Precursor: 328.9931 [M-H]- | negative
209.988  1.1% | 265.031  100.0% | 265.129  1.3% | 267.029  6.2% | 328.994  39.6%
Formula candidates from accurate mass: C8H15Cl2F2O5P (+0.5 ppm), C9H4F6N4OS (-1.9 ppm), C13H12Cl2N2O2S (+2.2 ppm), C18H9Cl2FO (-3.2 ppm); 116 CHNOPSFCl formulas within 10 ppm. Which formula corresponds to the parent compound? C13H12Cl2N2O2S. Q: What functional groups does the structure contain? sulfonamide, benzene ring, pyridine, aryl chloride. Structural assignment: Cc1cc(Cl)c(Cl)cc1S(=O)(=O)Nc1ncccc1C. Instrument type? Bruker timsTOF Pro 2. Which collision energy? 20 eV. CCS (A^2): 167.5.
